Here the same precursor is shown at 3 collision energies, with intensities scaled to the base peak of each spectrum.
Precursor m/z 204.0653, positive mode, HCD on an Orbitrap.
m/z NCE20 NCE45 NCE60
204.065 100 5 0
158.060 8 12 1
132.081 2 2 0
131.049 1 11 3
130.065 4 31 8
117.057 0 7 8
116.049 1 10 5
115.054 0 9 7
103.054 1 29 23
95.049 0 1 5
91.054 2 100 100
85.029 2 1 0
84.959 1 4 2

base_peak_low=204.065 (C11H10NO3+); base_peak_high=91.054 (C7H7+)
ADDUCT: [M+H]+
FRAGMENTS: 158.060 C10H8NO+; 130.065 C9H8N+; 91.054 C7H7+
FORMULA: C11H9NO3
SMILES: O=C(O)c1ncc(Cc2ccccc2)o1
